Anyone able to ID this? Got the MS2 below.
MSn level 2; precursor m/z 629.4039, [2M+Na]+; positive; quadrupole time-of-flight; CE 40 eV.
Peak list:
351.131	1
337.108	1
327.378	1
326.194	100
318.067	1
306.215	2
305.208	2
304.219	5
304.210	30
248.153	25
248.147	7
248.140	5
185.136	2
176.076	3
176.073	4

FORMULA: C16H25N5O
SMILES: Cc1n[nH]c(C)c1CCNC(=O)c1cc(C)n(C(C)(C)C)n1
NAME: 1-tert-butyl-N-[2-(3,5-dimethyl-1H-pyrazol-4-yl)ethyl]-5-methyl-1H-pyrazole-3-carboxamide
